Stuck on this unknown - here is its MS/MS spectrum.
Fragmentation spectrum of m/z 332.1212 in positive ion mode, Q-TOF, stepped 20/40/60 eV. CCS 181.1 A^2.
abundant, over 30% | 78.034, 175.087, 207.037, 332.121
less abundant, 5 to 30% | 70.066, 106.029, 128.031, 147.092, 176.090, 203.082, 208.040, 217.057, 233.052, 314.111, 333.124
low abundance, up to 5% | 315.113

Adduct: [M+H]+
Formula: C17H15F2N3O2
Smiles: C1CCCN1C(=O)c1cccc(C(=O)Nc2ccc(F)c(F)c2)n1
